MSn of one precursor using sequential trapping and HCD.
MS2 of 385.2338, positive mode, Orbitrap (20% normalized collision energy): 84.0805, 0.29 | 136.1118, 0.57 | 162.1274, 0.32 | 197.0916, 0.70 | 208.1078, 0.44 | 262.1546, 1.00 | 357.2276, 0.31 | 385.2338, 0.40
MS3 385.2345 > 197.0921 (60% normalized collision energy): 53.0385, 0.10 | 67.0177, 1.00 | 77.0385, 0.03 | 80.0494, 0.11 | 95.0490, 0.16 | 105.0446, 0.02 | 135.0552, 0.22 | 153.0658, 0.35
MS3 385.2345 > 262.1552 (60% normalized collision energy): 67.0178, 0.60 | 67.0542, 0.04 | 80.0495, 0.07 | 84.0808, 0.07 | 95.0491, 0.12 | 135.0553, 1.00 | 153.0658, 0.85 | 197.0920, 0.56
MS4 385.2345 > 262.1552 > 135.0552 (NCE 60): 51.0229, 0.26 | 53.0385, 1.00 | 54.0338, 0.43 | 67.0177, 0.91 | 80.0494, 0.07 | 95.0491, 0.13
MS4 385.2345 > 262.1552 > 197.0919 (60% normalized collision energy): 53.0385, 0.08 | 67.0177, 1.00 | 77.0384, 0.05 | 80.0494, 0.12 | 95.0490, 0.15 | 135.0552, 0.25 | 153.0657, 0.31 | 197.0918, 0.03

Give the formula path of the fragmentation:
C20H29N6O2+ -(C6H9N3)-> C14H20N3O2+ -(C7H13NO)-> C7H7N2O+
Ionized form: [M+H]+. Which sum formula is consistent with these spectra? C20H28N6O2. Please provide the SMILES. CC1Cc2c(C(=O)N3CCC(n4nnc5c4CCCC5)CC3)n[nH]c2C(C)O1.
